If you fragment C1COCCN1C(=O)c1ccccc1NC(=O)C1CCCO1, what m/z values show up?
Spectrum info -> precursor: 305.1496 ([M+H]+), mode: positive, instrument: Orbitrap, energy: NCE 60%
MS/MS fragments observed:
- abundant [over 30%]: 71.0487 [C4H7O+]
- less abundant [5 to 30%]: 88.0753 [C4H10NO+] 148.0389 [C8H6NO2+] 172.0755 [C11H10NO+]
- low abundance [up to 5%]: 41.0384 [C3H5+] 43.0541 [C3H7+] 70.0648 [C4H8N+] 120.0439 [C7H6NO+] 149.0594 200.0704 [C12H10NO2+]
